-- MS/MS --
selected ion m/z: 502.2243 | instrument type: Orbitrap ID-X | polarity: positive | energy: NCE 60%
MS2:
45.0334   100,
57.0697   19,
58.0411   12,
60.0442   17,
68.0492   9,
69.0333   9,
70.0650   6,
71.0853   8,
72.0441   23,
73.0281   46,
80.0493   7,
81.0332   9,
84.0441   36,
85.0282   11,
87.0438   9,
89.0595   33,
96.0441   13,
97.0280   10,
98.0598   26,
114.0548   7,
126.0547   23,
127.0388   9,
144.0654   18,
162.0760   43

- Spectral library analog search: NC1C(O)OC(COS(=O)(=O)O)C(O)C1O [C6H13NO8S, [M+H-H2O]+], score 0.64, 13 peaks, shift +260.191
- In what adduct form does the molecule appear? [M+H]+
- What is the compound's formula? C18H35N3O13
- Fragment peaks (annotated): 162.0760 C6H12NO4+; 73.0281 C3H5O2+; 45.0334 C2H5O+
- Hallmark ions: 57.0697 = butyl cation
- Assigned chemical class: Carbohydrates and carbohydrate conjugates
- Which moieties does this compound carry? alcohol, primary amine, glycoside
- Resolved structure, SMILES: NC1C(OC2C(CO)OC(OC3C(CO)OC(O)C(N)C3O)C(N)C2O)OC(CO)C(O)C1O
- Compound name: D-Glucosaminide
